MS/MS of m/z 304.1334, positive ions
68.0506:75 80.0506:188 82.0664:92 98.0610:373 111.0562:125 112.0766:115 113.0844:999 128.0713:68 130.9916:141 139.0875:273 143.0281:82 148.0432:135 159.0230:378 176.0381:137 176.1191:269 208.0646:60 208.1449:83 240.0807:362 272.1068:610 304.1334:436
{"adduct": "[M+H]+", "neutral_mass": "303.1253", "candidate_formulas": "C12H21N3O4S (+2.8 ppm), C9H20ClF2N5O2 (-4.1 ppm), C18H16F3N (+8.7 ppm), C9H17N7O5 (-9.9 ppm); 37 CHNOPSFCl formulas within 10 ppm", "formula": "C12H21N3O4S", "fragments": "272.1068 C11H18N3O3S+; 240.0807 C10H14N3O2S+; 176.0381 C6H10NO3S+; 159.0230 C5H7N2O2S+; 130.9916 C3H3N2O2S+; 113.0844 C6H11NO+; 98.0610 C5H8NO+; 80.0506 C5H6N+", "smiles": "O=S(=O)(c1ccnn1CC)N1CC(OC)CC1COC", "instrument": "Bruker timsTOF Pro 2", "collision_energy": "20/40/60 eV combined", "ccs": "163.5"}
